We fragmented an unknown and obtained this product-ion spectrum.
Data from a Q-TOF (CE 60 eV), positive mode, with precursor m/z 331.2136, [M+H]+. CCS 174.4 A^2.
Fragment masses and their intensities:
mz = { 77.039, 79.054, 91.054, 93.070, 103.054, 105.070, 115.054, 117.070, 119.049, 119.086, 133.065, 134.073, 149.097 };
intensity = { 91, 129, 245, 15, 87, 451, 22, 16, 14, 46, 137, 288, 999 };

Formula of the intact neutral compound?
C18H26N4O2
SMILES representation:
O(C)c1c(C)cc(CN(C)C(=O)NCCCn2ccnc2)cc1C
